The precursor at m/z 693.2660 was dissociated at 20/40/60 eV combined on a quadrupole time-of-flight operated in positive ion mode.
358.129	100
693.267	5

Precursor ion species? [2M+Na]+. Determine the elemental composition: C18H17N5O2. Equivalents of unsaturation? 13. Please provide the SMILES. c1(C2CN(Cc3cc(=O)n4nccc4[nH]3)CCO2)cccc(C#N)c1.
